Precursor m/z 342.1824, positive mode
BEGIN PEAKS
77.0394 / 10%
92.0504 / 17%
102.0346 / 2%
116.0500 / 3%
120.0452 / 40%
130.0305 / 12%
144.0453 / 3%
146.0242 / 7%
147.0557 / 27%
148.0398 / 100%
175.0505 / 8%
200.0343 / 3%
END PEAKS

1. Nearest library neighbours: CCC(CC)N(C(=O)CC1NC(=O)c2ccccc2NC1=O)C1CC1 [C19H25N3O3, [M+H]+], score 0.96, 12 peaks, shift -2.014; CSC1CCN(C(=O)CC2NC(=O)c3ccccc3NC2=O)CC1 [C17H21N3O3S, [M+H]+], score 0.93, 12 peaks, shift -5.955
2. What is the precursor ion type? [M+H]+
3. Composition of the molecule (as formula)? C19H23N3O3
4. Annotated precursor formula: C19H24N3O3+
5. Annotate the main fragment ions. 175.0505 C9H7N2O2+, 148.0398 C8H6NO2+, 147.0557 C8H7N2O+, 146.0242 C8H4NO2+, 130.0305 C8H4NO+, 120.0452 C7H6NO+, 92.0504 C6H6N+, 77.0394 C6H5+
6. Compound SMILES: O=C1NC(CC(=O)N(C2CCC2)C2CCC2)C(=O)Nc2ccccc21
7. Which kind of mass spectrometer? Bruker timsTOF Pro 2
8. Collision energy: 60 eV
9. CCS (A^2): 182.2
